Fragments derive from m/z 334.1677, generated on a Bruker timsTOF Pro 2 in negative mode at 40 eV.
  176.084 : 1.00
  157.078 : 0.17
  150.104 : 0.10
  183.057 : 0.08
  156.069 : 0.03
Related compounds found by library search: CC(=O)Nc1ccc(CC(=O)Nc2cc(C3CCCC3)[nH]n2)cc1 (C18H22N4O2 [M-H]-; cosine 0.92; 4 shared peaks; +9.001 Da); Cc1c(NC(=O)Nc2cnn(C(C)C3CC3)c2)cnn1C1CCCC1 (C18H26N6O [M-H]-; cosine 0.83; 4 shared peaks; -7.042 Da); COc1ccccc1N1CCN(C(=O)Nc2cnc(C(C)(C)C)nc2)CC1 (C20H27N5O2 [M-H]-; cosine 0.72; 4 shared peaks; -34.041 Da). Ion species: [M-H]-. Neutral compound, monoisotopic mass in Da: 335.1746. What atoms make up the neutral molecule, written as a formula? C19H21N5O. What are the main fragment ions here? 183.057 C11H7N2O-; 176.084 C9H10N3O-; 157.078 C10H9N2-; 150.104 C8H12N3-. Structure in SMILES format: O=C(Cc1ccc(-n2cccn2)cc1)Nc1cc(C2CCCC2)[nH]n1.
